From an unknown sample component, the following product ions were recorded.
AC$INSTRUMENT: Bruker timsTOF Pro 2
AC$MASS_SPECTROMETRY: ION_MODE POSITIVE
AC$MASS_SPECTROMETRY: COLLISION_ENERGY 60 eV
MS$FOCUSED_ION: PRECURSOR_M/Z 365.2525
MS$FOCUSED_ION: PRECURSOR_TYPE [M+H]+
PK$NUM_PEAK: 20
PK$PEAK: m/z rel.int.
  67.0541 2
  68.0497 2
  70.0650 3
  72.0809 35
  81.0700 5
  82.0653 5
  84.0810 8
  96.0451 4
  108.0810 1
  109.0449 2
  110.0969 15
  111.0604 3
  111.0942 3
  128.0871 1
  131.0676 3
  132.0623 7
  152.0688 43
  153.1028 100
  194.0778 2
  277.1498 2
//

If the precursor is [M+H]+, then M = 365.2525 - 1.0073 = 364.2452 Da.
A 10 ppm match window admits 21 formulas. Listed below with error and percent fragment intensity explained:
C17H31F3N4O +0.6 ppm, 97%
C15H28N10O +1.3 ppm, 92%
C19H32N4O3 -6.1 ppm, 91%
C15H33FN6OS +8.7 ppm, 77%
C17H31F3N4O explains m/z 111.0604 as C7H8F+, a fragment for which C15H28N10O has no subformula.
Most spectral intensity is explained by C17H31F3N4O; it sits at +0.6 ppm with RDBE 3.
Major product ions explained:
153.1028 C8H13N2O+, loss of C9H19F3N2
152.0688 C6H9F3N+, loss of C11H23N3O
110.0969 C7H12N+, loss of C10H20F3N3O
84.0810 C5H10N+, loss of C12H22F3N3O; tetrahydropyridinium (piperidine type)
72.0809 C4H10N+, loss of C13H22F3N3O
Best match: FC(F)(F)C1CCN(C(=O)NC2CCN(CCN(C)C)CC2)C1(C)C [C17H31F3N4O]
